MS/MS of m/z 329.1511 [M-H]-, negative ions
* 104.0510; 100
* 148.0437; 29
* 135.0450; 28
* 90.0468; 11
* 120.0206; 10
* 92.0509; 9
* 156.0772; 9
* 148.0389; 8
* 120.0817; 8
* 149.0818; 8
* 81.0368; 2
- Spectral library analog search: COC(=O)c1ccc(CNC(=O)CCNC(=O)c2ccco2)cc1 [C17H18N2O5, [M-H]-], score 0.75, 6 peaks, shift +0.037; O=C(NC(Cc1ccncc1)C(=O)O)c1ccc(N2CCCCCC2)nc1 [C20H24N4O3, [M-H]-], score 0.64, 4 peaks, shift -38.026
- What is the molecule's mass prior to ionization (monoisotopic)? 330.1580
- Possible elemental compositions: C18H22N2O4 (+1.3 ppm), C19H18N6 (-2.8 ppm), C12H27ClN2O6 (+7.9 ppm), C11H27N2O7P (+8.4 ppm); 48 CHNOPSFCl formulas within 10 ppm
- Which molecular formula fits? C18H22N2O4
- Report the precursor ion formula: C18H21N2O4-
- Structure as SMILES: COC(=O)c1ccc(CNC(=O)CC(C)c2c(C)noc2C)cc1
- Instrument: Bruker timsTOF Pro 2
- Collision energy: 60 eV
- Collision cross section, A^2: 186.6
